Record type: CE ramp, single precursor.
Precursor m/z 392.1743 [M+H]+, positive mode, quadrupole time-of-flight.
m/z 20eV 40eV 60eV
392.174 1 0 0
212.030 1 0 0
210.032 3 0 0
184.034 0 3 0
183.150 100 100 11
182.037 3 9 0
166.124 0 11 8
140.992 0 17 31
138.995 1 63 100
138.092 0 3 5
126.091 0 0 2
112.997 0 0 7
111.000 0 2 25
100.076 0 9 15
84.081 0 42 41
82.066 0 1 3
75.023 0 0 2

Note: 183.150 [C10H19N2O+] is the top peak at low CE, replaced by 138.995 [C7H4ClO+] once the energy is high.
Q: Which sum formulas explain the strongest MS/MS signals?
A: 183.150 C10H19N2O+, 166.124 C10H16NO+, 138.995 C7H4ClO+, 111.000 C6H4Cl+, 100.076 C5H10NO+, 84.081 C5H10N+
Q: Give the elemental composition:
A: C20H26ClN3O3
Q: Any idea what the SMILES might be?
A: CC(NC(=O)c1ccc(Cl)cc1)C(=O)N1CCC(N2CCCCC2=O)CC1
